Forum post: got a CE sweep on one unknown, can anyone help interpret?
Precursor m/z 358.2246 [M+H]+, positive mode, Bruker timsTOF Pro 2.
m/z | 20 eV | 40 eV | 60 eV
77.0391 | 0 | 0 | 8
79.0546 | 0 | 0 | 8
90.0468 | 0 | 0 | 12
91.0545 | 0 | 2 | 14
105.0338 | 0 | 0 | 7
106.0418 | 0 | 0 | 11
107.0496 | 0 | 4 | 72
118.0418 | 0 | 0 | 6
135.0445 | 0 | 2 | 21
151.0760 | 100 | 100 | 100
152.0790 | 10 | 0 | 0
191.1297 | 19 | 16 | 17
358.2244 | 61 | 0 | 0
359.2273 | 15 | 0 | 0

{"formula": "C19H27N5O2", "smiles": "CNc1cc(N2CCCC2CNCc2ccc(OC)c(OC)c2)ncn1"}
